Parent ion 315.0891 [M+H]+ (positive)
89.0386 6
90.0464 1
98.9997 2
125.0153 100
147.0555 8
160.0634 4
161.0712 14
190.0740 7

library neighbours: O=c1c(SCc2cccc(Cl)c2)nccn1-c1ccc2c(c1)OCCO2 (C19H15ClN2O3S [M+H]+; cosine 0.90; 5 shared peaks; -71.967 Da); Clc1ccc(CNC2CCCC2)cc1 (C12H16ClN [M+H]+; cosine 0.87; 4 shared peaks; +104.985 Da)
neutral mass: 314.0822
candidate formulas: C17H15ClN2O2 (-1.2 ppm), C11H16F2O8 (+1.6 ppm), C13H13F3N4S (+1.7 ppm); 29 CHNOPSFCl formulas within 5 ppm
formula: C17H15ClN2O2
diagnostic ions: 125.0153 = chlorobenzyl
smiles: COc1cc(N)c2nc(OCc3cccc(Cl)c3)ccc2c1
instrument: Orbitrap ID-X
collision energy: NCE 60%
